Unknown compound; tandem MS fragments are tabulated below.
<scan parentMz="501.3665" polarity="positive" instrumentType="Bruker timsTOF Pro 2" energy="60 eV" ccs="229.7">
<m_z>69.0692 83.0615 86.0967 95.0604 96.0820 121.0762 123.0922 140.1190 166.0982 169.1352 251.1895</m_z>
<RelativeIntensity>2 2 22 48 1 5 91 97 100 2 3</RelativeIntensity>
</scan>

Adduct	[2M+H]+
Formula	C13H22N4O
Smiles	Cc1[nH]ncc1CCCNC(=O)NC1CCCC1
